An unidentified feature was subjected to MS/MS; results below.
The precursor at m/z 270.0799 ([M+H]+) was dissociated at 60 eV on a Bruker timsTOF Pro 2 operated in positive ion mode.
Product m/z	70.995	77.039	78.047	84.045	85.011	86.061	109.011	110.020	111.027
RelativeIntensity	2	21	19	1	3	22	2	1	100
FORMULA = C12H15NO4S
SMILES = Cc1ccc(CC(=O)N2CCOCC2C(=O)O)s1
